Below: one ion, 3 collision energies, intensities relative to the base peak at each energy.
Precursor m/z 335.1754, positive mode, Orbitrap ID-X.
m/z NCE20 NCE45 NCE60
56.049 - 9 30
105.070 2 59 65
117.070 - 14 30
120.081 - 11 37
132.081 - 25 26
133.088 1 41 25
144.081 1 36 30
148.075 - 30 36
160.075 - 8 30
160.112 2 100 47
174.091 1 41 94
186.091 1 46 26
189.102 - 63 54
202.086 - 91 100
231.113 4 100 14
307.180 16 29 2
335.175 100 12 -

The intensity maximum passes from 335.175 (C21H23N2O2+) at low energy to 202.086 (C12H12NO2+) at high energy.
Give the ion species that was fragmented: [M+H]+
Label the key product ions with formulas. 307.180 C20H23N2O+; 231.113 C13H15N2O2+; 202.086 C12H12NO2+; 189.102 C11H13N2O+; 186.091 C12H12NO+; 174.091 C11H12NO+; 160.112 C11H14N+; 160.075 C10H10NO+
What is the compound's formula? C21H22N2O2
Can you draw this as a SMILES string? Cc1ccc(N2C(=O)CC(N3CCc4ccccc4C3)C2=O)cc1C
